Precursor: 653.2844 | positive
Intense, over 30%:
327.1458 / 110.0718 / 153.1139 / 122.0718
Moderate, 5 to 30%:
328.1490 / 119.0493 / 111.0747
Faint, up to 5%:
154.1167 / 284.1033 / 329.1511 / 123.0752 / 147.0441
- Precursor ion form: [2M+H]+
- Calculate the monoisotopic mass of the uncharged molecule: 326.1379
- Chemical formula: C17H18N4O3
- Assign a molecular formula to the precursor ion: C34H37N8O6+
- Write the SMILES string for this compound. C1CCc2nnc(CN(C)C(=O)C3Cc4ccccc4C(=O)O3)n21
- MS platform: Bruker timsTOF Pro 2
- Collision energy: 60 eV
- Collision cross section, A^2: 239.1
